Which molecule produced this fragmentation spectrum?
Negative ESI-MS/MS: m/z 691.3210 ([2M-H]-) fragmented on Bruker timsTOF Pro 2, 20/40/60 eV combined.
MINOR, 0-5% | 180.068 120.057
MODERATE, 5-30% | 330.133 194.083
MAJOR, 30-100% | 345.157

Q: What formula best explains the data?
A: C17H22N4O4
Q: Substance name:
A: 3,4-dimethoxy-N-methyl-N-{[(2S,3S)-3-(1H-1,2,4-triazol-5-yl)oxolan-2-yl]methyl}benzamide
Q: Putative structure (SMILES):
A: C(C1OCCC1c1ncn[nH]1)N(C)C(=O)c1ccc(OC)c(OC)c1
